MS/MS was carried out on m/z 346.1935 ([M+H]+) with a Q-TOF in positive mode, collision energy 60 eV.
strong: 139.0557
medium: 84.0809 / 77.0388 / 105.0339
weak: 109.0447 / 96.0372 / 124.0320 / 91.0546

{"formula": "C19H24FN3O2", "name": "3-(3-fluoro-4-methoxyphenyl)-1-{2-[(4-methyl-1H-pyrazol-1-yl)methyl]pyrrolidin-1-yl}propan-1-one", "smiles": "COc1ccc(CCC(=O)N2CCCC2Cn2cc(C)cn2)cc1F"}
